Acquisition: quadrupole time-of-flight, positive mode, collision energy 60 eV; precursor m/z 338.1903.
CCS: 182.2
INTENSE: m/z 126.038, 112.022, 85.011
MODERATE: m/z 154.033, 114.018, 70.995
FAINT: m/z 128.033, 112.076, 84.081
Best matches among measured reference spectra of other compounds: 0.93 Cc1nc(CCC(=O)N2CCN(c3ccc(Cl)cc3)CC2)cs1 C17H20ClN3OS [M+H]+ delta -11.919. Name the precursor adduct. [M+H]+. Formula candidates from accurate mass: C17H27N3O2S (+1.9 ppm), C22H24FNO (-3.5 ppm), C15H29FNO4P (+3.6 ppm), C9H23F4N7O2 (-5.7 ppm), C12H25F2N7S (-8.9 ppm); 29 CHNOPSFCl formulas within 10 ppm. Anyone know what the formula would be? C17H27N3O2S. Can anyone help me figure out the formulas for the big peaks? 154.033 C7H8NOS+; 126.038 C6H8NS+; 112.022 C5H6NS+; 84.081 C5H10N+. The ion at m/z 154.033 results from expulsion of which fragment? C10H20N2O. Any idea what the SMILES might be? Cc1nc(CCC(=O)N2CCC(C(=O)N(C)C(C)C)CC2)cs1. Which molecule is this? N-methyl-1-[3-(2-methyl-1,3-thiazol-4-yl)propanoyl]-N-(propan-2-yl)piperidine-4-carboxamide.
